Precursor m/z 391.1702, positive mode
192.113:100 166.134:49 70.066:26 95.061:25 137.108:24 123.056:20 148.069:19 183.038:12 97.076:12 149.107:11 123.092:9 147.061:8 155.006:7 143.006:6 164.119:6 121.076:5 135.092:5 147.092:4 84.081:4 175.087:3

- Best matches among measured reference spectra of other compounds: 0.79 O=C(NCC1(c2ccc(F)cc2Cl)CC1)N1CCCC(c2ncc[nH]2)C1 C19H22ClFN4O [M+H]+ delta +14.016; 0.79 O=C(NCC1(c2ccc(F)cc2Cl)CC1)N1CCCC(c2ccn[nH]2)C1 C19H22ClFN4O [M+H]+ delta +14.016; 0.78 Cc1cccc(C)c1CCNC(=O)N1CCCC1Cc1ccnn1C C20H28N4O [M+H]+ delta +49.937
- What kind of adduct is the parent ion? [M+H]+
- Possible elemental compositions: C21H22N6S (+0.7 ppm), C14H32Cl2N4O2S (+1.6 ppm), C20H24ClFN4O (+1.7 ppm), C15H24ClF5N4 (+5.0 ppm), C20H29F3S2 (-8.6 ppm); 121 CHNOPSFCl formulas within 10 ppm
- What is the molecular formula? C20H24ClFN4O
- Total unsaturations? 10
- Annotated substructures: urea; benzene ring; piperidine; pyrazole; aryl fluoride; aryl chloride
- Inferred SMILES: Cn1nccc1C1CCCN(C(=O)NCC2(c3ccc(F)cc3Cl)CC2)C1
- Instrument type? Bruker timsTOF Pro 2
- Energy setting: 40 eV
- CCS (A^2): 187.2
